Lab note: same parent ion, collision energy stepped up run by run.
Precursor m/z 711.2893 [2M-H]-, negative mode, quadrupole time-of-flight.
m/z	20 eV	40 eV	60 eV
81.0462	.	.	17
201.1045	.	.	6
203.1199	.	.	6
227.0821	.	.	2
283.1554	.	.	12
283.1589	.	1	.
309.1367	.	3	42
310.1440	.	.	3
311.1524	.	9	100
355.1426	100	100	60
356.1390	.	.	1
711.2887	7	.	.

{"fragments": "311.1524 C17H19N4O2-, 309.1367 C17H17N4O2-, 81.0462 C4H5N2-", "formula": "C18H20N4O4", "smiles": "Cn1cc(C(=O)Nc2cccc(C(=O)N3CCCCC3C(=O)O)c2)cn1", "name": "1-[3-(1-methyl-1H-pyrazole-4-amido)benzoyl]piperidine-2-carboxylic acid"}
